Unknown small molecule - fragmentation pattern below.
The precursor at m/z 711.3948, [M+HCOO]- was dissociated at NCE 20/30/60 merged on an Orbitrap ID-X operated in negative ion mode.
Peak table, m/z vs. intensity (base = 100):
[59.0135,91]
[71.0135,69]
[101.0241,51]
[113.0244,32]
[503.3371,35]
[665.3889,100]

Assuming [M+HCOO]-, what neutral mass results? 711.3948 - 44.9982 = 666.3966 Da.
Against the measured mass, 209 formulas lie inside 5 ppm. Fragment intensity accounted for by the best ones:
C33H50N10O5 0.0 ppm, 100%
C37H59FO7S +0.1 ppm, 100%
C41H54N4O2S -0.2 ppm, 100%
C35H53F3N4O5 -0.3 ppm, 100%
C36H58O11 -2.0 ppm, 100%
Tied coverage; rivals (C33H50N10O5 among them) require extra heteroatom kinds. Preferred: C36H58O11, -2.0 ppm, RDBE 8.
Identify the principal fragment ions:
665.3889 C36H57O11-, loss of formic acid from the adduct (CH2O2)
503.3371 C30H47O6-, loss of C7H12O7
101.0241 C4H5O3-, loss of C33H54O10
71.0135 C3H3O2-, loss of C34H56O11
59.0135 C2H3O2-, loss of C35H56O11; acetate or sugar cross-ring ion
Fragment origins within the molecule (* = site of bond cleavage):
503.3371 *OC1C(O)CC2(C)C(C(O)CC3(C)C2CC=C2C4CC(C)(C)CCC4(C(=O)O)CCC23C)C1(C)CO
101.0241 *C(O)C(O)C(*)CO
71.0135 *C(O)C(*)CO
Identify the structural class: Terpene glycosides
Identified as 3-(Hexopyranosyloxy)-2,6,23-trihydroxyolean-12-en-28-oic acid (C36H58O11); SMILES: C1(O)CC2(C)C(C(O)CC3(C)C2CC=C2C4CC(C)(C)CCC4(C(=O)O)CCC23C)C(C)(CO)C1OC1OC(CO)C(O)C(O)C1O
